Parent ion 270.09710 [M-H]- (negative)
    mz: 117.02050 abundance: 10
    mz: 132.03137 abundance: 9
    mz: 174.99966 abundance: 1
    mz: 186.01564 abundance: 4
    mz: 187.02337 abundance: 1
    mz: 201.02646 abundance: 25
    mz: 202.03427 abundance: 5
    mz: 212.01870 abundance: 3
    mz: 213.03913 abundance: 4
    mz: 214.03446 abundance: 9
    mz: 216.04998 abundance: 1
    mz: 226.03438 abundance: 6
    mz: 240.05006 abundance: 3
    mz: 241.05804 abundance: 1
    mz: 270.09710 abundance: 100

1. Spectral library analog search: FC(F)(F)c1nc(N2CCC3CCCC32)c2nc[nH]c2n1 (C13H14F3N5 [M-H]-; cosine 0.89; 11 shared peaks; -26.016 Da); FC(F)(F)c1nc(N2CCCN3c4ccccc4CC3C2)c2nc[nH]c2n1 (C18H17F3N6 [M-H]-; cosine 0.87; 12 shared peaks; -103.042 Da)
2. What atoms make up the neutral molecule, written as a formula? C11H12F3N5
3. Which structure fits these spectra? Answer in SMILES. FC(F)(F)c1nc(N2CCCCC2)c2[nH]cnc2n1
4. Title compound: 6-(piperidin-1-yl)-2-(trifluoromethyl)-9H-purine
5. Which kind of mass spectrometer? Orbitrap ID-X
6. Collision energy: NCE 20/60 merged
